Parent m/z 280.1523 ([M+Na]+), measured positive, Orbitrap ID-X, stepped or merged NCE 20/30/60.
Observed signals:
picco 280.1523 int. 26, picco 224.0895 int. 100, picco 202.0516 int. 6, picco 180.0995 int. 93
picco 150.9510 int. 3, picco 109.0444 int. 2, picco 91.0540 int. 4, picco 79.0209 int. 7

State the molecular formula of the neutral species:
C13H23NO4
Best-matching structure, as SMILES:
CCOC(=O)C1CCCN(C(=O)OC(C)(C)C)C1
